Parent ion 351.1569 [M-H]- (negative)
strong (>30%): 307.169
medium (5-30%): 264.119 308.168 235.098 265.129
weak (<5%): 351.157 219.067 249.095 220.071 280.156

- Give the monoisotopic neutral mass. 352.1648
- Formula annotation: C18H20N6O2
- Parent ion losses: CO2 (carbon dioxide) to 307.169
- Molecular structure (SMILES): CC(C)n1ncc2c(C(=O)O)cc(C=Cc3cnc(N(C)C)nc3)nc21
- Instrument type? Bruker timsTOF Pro 2
- CE: 20/40/60 eV combined
- CCS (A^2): 202.7
